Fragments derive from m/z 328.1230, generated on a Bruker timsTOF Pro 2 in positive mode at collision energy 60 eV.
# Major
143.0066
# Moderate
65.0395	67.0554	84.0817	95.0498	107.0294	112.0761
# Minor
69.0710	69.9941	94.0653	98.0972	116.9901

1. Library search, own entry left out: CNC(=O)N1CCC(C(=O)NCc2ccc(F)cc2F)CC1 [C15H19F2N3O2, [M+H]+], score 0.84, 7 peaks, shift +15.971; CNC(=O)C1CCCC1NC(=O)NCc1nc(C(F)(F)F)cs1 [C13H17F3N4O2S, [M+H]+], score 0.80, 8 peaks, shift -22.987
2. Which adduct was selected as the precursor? [M+H]+
3. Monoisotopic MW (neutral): 327.1150
4. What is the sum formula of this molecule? C15H19ClFN3O2
5. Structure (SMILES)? CNC(=O)C1CCCC1NC(=O)NCc1ccc(Cl)cc1F
